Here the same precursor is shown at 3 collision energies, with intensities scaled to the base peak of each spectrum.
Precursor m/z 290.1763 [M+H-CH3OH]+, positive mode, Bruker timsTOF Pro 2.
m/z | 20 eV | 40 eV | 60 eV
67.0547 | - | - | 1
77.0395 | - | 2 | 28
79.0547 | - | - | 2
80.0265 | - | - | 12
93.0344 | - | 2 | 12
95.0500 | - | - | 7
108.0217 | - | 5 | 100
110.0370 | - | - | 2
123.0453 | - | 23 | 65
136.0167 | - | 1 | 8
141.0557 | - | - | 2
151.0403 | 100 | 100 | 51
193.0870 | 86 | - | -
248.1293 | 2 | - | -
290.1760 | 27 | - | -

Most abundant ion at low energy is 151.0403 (C8H7O3+); at high energy it is 108.0217 (C6H4O2+).
Key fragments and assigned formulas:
193.0870 C11H13O3+; 151.0403 C8H7O3+; 123.0453 C7H7O2+; 108.0217 C6H4O2+; 93.0344 C6H5O+; 80.0265 C5H4O+; 77.0395 C6H5+
Identify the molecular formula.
C18H27NO4
Resolved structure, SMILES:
COc1cc(C(=O)NCC(C)(OC)C2CC2)ccc1OC(C)C
